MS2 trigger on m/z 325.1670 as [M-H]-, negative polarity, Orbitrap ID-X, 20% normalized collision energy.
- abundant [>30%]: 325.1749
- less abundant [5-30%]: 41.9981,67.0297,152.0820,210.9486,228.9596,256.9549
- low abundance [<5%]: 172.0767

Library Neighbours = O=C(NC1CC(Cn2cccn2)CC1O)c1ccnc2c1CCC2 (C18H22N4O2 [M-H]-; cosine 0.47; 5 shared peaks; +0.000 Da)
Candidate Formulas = C18H22N4O2 (0.0 ppm), C10H24ClFN8O (-0.9 ppm), C18H30OS2 (+1.4 ppm), C12H28Cl2N6 (-3.0 ppm), C15H23FN4O3 (-3.5 ppm); 17 CHNOPSFCl formulas within 5 ppm
Formula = C18H22N4O2
Fragments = 172.0767 C11H10NO-; 67.0297 C3H3N2-; 41.9981 CNO-
Groups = amide; lactam; benzene ring; pyrazole
Name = rac-N-[(2R,3S)-6-oxo-2-phenylpiperidin-3-yl]-1-(propan-2-yl)-1H-pyrazole-5-carboxamide
Smiles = CC(C)n1nccc1C(=O)NC1CCC(=O)NC1c1ccccc1
